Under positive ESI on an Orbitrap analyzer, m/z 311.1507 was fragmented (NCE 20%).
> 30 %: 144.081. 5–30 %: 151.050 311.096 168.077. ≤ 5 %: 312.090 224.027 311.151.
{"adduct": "[M+H]+", "formula": "C17H18N4O2", "fragments": "168.077 C7H10N3O2+; 151.050 C7H7N2O2+; 144.081 C10H10N+", "smiles": "Cc1cc2cc(CNC(=O)c3cnn4c3OCCC4)ccc2[nH]1"}
